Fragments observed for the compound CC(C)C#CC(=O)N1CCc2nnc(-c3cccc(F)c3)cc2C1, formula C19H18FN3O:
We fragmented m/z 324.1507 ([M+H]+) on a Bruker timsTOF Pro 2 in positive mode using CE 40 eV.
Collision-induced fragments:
95.0495:86 201.0834:111 213.0820:139 226.0874:112 227.0860:312 228.0940:999 239.0882:82 252.0938:134 253.1018:99 254.1084:76 266.1091:172 280.0884:183 280.1235:85 281.0956:350 281.1305:88 282.1062:202 294.1035:67 308.1204:97 309.1269:264
Collision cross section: 187.8
